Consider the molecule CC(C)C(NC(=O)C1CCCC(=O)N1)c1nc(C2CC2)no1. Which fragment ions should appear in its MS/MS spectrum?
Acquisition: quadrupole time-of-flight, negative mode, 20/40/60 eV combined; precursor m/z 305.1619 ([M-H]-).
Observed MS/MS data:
BIG PEAKS (above 30% of base peak): 140.059 [C6H8N2O2-] 141.067 [C6H9N2O2-] 141.071 238.123 305.164 [C15H21N4O3-]
Ion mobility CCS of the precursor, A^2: 199.7
